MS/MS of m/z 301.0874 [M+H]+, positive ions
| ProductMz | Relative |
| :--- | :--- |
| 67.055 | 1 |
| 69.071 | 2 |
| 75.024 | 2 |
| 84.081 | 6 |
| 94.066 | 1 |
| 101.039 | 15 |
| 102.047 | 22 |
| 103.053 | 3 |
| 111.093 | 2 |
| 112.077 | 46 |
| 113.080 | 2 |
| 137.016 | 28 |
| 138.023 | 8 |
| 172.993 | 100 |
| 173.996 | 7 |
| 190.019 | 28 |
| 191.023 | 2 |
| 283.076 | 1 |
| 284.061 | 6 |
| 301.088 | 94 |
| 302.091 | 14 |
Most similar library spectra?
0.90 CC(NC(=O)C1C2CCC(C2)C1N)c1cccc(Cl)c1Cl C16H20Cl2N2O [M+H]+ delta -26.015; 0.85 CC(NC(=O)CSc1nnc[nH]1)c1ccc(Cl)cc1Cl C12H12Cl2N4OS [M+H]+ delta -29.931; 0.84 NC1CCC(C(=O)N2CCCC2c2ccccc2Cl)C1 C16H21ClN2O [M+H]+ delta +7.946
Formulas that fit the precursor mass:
C9H15ClF2N4O3 (+0.2 ppm), C11H21ClO5S (+1.0 ppm), C14H18Cl2N2O (+1.7 ppm); 57 CHNOPSFCl formulas within 10 ppm
Based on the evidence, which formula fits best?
C14H18Cl2N2O
Suggested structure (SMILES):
c1ccc(Cl)c(Cl)c1C(C)NC(=O)C1CCC(N)C1
Which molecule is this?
3-amino-N-[1-(2,3-dichlorophenyl)ethyl]cyclopentane-1-carboxamide
MS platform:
Bruker timsTOF Pro 2
Energy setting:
stepped 20/40/60 eV
Collision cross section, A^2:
172.1
